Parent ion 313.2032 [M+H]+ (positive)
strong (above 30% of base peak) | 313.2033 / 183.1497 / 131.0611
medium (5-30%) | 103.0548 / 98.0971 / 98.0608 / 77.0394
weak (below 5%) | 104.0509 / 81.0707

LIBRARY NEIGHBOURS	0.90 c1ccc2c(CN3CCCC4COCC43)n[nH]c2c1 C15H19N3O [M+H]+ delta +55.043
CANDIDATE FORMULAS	C15H25FN4O2 (-0.7 ppm), C18H24N4O (+2.9 ppm), C8H22F2N10O (+4.2 ppm), C13H30FN2O3P (-6.0 ppm); 19 CHNOPSFCl formulas within 10 ppm
FORMULA	C18H24N4O
FRAGMENTS	183.1497 C10H19N2O+; 131.0611 C8H7N2+; 104.0509 C7H6N+; 98.0971 C6H12N+; 98.0608 C5H8NO+; 81.0707 C6H9+; 77.0394 C6H5+
GROUPS	lactam, tertiary amine, benzene ring, piperidine, pyrazole
SMILES	O=C1CCCN1CC1CCCCN1Cc1ccc2cn[nH]c2c1
INSTRUMENT	Bruker timsTOF Pro 2
COLLISION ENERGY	stepped 20/40/60 eV
CCS	175.6
